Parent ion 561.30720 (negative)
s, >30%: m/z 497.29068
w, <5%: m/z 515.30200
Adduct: [M+HCOO]-
Formula: C30H44O7
Fragments: 497.29068 C30H41O6-
Np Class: Terpenoids / Triterpenoids
Groups: carboxylic acid; ketone; alcohol; steroid-type tetracycle
Name: Ganoderic acid B
Smiles: CC(CC(=O)CC(C)C1CC(=O)C2(C)C3=C(C(=O)CC12C)C1(C)CCC(O)C(C)(C)C1CC3O)C(=O)O
Instrument: Orbitrap ID-X
Collision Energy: 20% (normalized)
